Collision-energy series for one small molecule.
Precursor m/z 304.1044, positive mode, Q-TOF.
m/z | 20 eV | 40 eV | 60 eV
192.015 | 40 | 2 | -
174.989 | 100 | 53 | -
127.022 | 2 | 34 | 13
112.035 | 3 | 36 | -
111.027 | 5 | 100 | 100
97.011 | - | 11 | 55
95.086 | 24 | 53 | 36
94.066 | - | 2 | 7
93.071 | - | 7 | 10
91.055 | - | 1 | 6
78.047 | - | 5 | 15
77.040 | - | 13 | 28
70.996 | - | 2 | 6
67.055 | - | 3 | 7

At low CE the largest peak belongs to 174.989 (C6H7O2S2+); by high CE, 111.027 (C6H7S+) is largest.
Ion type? [M+H]+. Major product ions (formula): 192.015 C6H10NO2S2+, 174.989 C6H7O2S2+, 112.035 C6H8S+, 111.027 C6H7S+, 97.011 C5H5S+, 95.086 C7H11+, 78.047 C6H6+, 77.040 C6H5+. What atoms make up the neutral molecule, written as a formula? C13H21NO3S2. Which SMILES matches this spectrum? Cc1cc(S(=O)(=O)NC2CCCCC2CO)c(C)s1. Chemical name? N-[2-(hydroxymethyl)cyclohexyl]-2,5-dimethylthiophene-3-sulfonamide.
